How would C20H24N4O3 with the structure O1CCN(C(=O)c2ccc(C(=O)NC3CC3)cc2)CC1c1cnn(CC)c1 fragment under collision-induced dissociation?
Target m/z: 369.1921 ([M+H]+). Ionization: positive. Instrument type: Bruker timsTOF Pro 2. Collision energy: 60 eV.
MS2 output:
77.039: 39 [C6H5+]
89.039: 23 [C7H5+]
91.055: 35 [C7H7+]
104.026: 100
105.034: 72 [C7H5O+]
105.070: 15
115.055: 27
117.058: 44 [C8H7N+]
119.050: 16
123.056: 17 [C6H7N2O+]
132.021: 15
133.029: 16 [C8H5O2+]
145.053: 14
146.061: 19 [C9H8NO+]
160.040: 21 [C9H6NO2+]
160.077: 39 [C10H10NO+]
CCS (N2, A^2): 184.7
